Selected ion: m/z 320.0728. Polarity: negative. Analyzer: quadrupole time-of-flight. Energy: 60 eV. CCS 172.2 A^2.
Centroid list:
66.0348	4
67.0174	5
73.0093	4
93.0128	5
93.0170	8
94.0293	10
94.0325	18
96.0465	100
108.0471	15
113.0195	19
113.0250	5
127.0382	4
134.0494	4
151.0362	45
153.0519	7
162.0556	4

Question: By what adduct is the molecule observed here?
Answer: [M-H]-
Question: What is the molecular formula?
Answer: C16H13F2NO4
Question: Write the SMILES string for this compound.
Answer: O=C(O)c1ccc(CNC(=O)C2CC2c2ccc(F)c(F)c2)o1
